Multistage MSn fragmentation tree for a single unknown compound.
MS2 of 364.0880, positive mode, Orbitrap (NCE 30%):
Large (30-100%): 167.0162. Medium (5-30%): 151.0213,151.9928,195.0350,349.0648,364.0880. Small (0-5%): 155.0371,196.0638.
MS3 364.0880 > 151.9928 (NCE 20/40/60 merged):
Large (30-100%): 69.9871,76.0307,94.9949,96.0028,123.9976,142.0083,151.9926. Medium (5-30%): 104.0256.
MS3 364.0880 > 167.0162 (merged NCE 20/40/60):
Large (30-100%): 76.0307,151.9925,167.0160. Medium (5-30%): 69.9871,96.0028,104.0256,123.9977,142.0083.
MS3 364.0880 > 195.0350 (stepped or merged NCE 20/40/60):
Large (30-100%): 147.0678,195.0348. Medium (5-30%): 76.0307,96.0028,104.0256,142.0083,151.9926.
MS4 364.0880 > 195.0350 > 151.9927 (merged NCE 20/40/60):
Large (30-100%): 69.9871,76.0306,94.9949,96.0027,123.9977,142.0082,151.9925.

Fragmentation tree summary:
C17H19ClN3O2S+ -(C9H12ClN3)-> C8H7O2S+
{"adduct": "[M+H]+", "formula": "C17H18ClN3O2S", "smiles": "C[S+]([O-])c1cccc(C(=O)N2CCN(c3ccc(Cl)cn3)CC2)c1"}
